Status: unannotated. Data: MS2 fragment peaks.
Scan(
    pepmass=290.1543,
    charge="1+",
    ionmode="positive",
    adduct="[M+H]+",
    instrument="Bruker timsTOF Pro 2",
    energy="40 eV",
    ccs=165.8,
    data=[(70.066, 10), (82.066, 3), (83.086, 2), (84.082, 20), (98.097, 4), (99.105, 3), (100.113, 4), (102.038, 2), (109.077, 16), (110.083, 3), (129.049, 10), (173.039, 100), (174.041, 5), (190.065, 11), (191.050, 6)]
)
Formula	C12H23N3O3S
Groups	alcohol, sulfonamide, imidazole
Smiles	CCC(O)(CC)CNS(=O)(=O)c1c[nH]c(C(C)C)n1
